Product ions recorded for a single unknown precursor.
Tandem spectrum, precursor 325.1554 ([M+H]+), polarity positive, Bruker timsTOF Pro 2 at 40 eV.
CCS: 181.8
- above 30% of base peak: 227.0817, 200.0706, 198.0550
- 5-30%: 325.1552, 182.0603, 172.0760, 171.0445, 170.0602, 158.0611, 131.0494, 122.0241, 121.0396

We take [M+H]+, so the intact neutral weighs 325.1554 - 1.0073 = 324.1481 Da.
There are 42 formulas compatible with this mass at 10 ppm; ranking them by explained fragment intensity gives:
C19H20N2O3 +2.3 ppm, 98%
C14H21ClN6O +4.9 ppm, 92%
C10H22FN6O3P +1.9 ppm, 87%
C9H18F2N8O3 +3.5 ppm, 84%
Selected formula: C19H20N2O3 (error +2.3 ppm, RDBE 11).
Main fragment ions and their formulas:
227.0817 C13H11N2O2+, loss of C6H10O
200.0706 C12H10NO2+, loss of C7H11NO
198.0550 C12H8NO2+, loss of C7H13NO
172.0760 C11H10NO+, loss of C8H11NO2
170.0602 C11H8NO+, loss of C8H13NO2
122.0241 C6H4NO2+, loss of C13H17NO
121.0396 C6H5N2O+, loss of C13H16O2
What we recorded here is 3-[3-(oxolan-3-yl)azetidine-1-carbonyl]-4-phenoxypyridine, with formula C19H20N2O3 and SMILES O=C(c1cnccc1Oc1ccccc1)N1CC(C2CCOC2)C1.
Note: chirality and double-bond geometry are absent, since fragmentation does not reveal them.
